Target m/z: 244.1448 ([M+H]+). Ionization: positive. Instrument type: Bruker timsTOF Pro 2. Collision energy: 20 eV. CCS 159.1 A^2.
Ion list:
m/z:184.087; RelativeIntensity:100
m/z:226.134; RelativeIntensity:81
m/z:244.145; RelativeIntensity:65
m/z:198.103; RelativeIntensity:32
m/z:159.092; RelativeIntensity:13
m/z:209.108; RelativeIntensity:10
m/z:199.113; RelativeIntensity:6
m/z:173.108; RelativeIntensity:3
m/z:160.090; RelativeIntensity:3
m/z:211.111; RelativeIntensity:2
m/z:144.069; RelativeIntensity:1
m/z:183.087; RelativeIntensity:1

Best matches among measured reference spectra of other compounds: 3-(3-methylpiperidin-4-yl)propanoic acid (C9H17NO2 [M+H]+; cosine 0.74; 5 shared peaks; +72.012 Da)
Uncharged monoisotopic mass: 243.1372
Formulas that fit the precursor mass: C14H17N3O (+1.5 ppm), C9H17F4N3 (+6.8 ppm), C8H19F2N3O3 (-7.9 ppm); 8 CHNOPSFCl formulas within 10 ppm
From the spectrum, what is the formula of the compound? C14H17N3O
Which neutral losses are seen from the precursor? H2O (water) to 226.134
Determine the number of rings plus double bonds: 8
Annotated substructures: alcohol, benzene ring, pyrimidine
Which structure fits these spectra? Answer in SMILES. Cc1ccc2ncnc(NC3(C(C)O)CC3)c2c1
